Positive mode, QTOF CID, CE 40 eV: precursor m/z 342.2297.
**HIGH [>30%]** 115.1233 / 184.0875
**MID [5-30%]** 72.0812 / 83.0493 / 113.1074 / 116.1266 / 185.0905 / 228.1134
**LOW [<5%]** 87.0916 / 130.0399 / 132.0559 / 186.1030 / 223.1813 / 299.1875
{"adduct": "[M+H]+", "formula": "C19H27N5O", "smiles": "CCN1CCN(C(=O)CC2CCN(c3ccc(C#N)nc3)CC2)CC1"}
